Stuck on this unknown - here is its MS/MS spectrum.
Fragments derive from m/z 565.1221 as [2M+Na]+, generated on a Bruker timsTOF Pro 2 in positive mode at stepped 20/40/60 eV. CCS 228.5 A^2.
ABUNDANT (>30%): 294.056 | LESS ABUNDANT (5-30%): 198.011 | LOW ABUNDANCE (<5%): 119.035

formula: C15H13NO2S
smiles: Cc1cnc(CS(=O)c2ccc3ccccc3c2)o1
